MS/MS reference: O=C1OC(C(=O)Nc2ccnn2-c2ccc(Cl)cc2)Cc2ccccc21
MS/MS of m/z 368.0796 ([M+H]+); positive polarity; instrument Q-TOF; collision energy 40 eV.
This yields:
[(91.0543, 16), (119.0499, 52), (128.0504, 15), (131.0505, 49), (132.0689, 13), (133.0293, 20), (153.0222, 17), (157.0741, 13), (194.0491, 95), (220.0279, 100), (322.0749, 60), (340.0853, 26)]
CCS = 183.3
